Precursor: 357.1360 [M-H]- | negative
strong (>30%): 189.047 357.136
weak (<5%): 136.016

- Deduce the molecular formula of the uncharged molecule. C18H19FN4O3
- Assign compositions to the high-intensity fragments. 189.047 C10H6FN2O-
- Deduced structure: NC(=O)C1(NC(=O)c2ccc(=O)n(-c3ccc(F)cc3)n2)CCCCC1
- Instrument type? Bruker timsTOF Pro 2
- Energy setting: 20 eV
- Collision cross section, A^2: 190.7
